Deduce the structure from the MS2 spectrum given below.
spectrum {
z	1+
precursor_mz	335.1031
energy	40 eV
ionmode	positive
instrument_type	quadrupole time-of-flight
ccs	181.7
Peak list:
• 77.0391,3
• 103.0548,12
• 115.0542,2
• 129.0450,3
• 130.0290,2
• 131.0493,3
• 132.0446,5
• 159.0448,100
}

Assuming [M+H-H2O]+, subtracting the adduct gives 335.1031 + 17.0033 = 352.1064 Da for the neutral.
At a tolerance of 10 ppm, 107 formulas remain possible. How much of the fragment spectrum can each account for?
C12H16N8O3S -0.6 ppm, 100%
C19H16N2O5 +1.3 ppm, 100%
C16H17FN2O6 -1.9 ppm, 100%
Fragment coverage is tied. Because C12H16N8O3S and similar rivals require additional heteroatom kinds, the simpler C19H16N2O5 is chosen (+1.3 ppm; RDBE 13).
Formulas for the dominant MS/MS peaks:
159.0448 C10H7O2+, loss of C9H8N2O2
132.0446 C8H6NO+, loss of C11H9NO3
131.0493 C9H7O+, loss of C10H8N2O3
103.0548 C8H7+, loss of C11H8N2O4
Structural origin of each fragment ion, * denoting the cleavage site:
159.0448 *C(=O)c1oc2ccccc2c1C
132.0446 *CC(=O)Nc1ccccc1*
131.0493 *c1oc2ccccc2c1C
Formula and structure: C19H16N2O5; Cc1c(C(=O)OCC(=O)Nc2ccccc2C(N)=O)oc2ccccc12
